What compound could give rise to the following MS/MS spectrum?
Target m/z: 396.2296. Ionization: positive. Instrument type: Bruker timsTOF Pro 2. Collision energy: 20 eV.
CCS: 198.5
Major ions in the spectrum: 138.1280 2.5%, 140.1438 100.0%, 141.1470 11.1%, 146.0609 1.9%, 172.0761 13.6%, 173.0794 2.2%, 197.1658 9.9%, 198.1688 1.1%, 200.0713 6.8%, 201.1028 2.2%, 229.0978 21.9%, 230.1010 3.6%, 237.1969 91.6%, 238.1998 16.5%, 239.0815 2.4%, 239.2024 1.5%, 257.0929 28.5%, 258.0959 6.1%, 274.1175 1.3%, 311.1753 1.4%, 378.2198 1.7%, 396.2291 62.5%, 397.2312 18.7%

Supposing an [M+H]+ ion, M works out to 396.2296 - 1.0073 = 395.2223 Da.
The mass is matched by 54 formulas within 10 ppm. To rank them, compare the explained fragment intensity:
C23H29N3O3 +3.6 ppm, 81%
C17H30N7O2P +6.2 ppm, 79%
C16H29N9OS +1.9 ppm, 76%
Tied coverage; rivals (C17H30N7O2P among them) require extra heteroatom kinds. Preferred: C23H29N3O3, +3.6 ppm, RDBE 11.
Fragment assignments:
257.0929 C14H13N2O3+, loss of C9H17N
229.0978 C13H13N2O2+, loss of C10H17NO
197.1658 C11H21N2O+, loss of C12H9NO2
172.0761 C11H10NO+, loss of C12H20N2O2
140.1438 C9H18N+, loss of C14H12N2O3
Substructures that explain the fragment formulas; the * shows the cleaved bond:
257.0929 *C(=O)CNC(=O)C1c2ccccc2C(=O)N1C1CC1
229.0978 *CNC(=O)C1c2ccccc2C(=O)N1C1CC1
197.1658 *NCC(=O)N1CCC(C)C2(CCC2)C1
172.0761 *C1c2ccccc2C(=O)N1C1CC1
Identified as CC1CCN(C(=O)CNC(=O)C2c3ccccc3C(=O)N2C2CC2)CC12CCC2 (molecular formula C23H29N3O3).
